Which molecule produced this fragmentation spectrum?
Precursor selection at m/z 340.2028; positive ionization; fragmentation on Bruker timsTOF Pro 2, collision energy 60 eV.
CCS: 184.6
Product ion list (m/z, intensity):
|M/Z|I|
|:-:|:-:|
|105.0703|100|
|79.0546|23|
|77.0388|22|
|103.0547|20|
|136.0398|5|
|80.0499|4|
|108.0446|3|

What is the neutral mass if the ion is [M+H]+? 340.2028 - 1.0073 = 339.1955 Da.
Within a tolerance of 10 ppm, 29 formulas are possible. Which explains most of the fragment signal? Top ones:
C17H26FN3O3 -0.9 ppm, 100%
C18H30NO3P -2.4 ppm, 100%
C20H25N3O2 +2.5 ppm, 100%
C19H30ClNO2 -2.9 ppm, 100%
Candidate C20H25N3O2 preferred (+2.5 ppm, RDBE 10); candidates such as C17H26FN3O3 achieve the same coverage only with more heteroatom kinds.
Fragment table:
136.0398 C7H6NO2+, loss of C13H20N2
105.0703 C8H9+, loss of C12H17N3O2
103.0547 C8H7+, loss of C12H19N3O2
79.0546 C6H7+, loss of C14H19N3O2
77.0388 C6H5+, loss of C14H21N3O2; phenyl
For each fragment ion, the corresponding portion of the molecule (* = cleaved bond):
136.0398 *C(=O)c1ccn(C)c(=O)c1
105.0703 *CCc1ccccc1
103.0547 *CCc1ccccc1
79.0546 *c1ccccc1
Everything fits 1-methyl-2-oxo-N-[1-(2-phenylethyl)piperidin-4-yl]-1,2-dihydropyridine-4-carboxamide, C20H25N3O2, SMILES Cn1ccc(C(=O)NC2CCN(CCc3ccccc3)CC2)cc1=O.
